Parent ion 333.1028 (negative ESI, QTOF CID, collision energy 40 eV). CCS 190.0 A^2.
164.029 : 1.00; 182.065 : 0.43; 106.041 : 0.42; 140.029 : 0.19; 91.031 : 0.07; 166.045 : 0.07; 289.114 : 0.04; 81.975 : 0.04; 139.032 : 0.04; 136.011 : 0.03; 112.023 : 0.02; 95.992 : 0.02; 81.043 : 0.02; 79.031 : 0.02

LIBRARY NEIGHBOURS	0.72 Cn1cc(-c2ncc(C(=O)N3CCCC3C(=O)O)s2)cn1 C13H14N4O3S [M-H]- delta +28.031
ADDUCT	[M-H]-
FORMULA	C15H18N4O3S
FRAGMENTS	289.114 C14H17N4OS-; 166.045 C7H8N3S-; 164.029 C7H6N3S-; 81.975 C3NS-
NEUTRAL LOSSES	CO2 (carbon dioxide) to 289.114
RDBE	9
SMILES	N(C(=O)c1csc(-c2cnn(C)c2)n1)C1(C(=O)O)CCCCC1
NAME	1-[2-(1-methyl-1H-pyrazol-4-yl)-1,3-thiazole-4-amido]cyclohexane-1-carboxylic acid
